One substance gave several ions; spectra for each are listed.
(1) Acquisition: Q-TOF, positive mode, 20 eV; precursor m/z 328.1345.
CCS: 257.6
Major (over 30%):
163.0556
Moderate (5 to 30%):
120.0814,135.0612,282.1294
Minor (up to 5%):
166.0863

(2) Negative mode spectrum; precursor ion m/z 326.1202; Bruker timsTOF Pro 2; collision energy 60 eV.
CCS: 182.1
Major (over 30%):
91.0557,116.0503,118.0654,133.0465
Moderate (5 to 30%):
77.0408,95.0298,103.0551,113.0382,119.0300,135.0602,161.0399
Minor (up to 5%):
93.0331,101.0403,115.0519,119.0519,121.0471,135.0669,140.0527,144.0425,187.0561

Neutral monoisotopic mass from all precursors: 327.1272 from 328.1345 as [M+H]+; 327.1275 from 326.1202 as [M-H]-.
What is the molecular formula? C19H18FNO3
Note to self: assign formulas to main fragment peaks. from the [M+H]+ precursor, 282.1294 C18H17FNO+; 166.0863 C9H12NO2+; 163.0556 C10H8FO+; 135.0612 C9H8F+
Proposed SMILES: O=C(O)C(Cc1ccccc1)NC(=O)C1CC1c1ccc(F)cc1
Name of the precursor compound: (2R)-2-{[2-(4-fluorophenyl)cyclopropyl]formamido}-3-phenylpropanoic acid
